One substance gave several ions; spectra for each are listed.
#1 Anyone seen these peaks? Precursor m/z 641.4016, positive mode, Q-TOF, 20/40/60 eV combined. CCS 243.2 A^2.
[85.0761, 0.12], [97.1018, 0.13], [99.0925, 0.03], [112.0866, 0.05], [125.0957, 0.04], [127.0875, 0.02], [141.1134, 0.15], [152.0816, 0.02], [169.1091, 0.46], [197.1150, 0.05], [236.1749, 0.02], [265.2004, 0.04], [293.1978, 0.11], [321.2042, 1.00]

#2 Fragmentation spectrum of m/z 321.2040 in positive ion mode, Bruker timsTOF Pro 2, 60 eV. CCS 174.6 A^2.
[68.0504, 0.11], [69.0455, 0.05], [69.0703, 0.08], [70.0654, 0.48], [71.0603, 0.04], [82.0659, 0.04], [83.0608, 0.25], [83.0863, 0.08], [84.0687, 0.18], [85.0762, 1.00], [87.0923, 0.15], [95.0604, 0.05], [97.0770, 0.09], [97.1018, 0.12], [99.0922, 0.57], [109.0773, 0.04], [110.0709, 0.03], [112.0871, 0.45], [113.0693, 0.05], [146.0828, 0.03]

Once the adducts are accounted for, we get 320.1972 from 641.4016 as [2M+H]+, 320.1967 from 321.2040 as [M+H]+.
Based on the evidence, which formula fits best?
C15H24N6O2
Major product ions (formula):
from the [M+H]+ precursor, 99.0922 C5H11N2+; 85.0762 C4H9N2+; 84.0687 C4H8N2+; 83.0608 C4H7N2+; 70.0654 C4H8N+
Give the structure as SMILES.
C(=O)(CC1CCCCC1)N1CCN(C(=O)Cn2cnnn2)CC1
